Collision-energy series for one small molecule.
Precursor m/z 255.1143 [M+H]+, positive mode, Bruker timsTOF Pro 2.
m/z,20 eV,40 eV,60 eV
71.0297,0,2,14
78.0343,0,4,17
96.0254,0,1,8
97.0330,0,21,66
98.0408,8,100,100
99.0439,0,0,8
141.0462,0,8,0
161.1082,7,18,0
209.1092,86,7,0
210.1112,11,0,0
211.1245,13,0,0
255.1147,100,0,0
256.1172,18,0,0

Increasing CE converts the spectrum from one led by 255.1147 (C12H16FN2O3+) to one led by 98.0408 (C5H5FN+).
Fragments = 211.1245 C11H16FN2O+; 209.1092 C11H14FN2O+; 98.0408 C5H5FN+; 97.0330 C5H4FN+; 78.0343 C5H4N+
Formula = C12H15FN2O3
Smiles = CCC(C)C(NC(=O)c1ccncc1F)C(=O)O
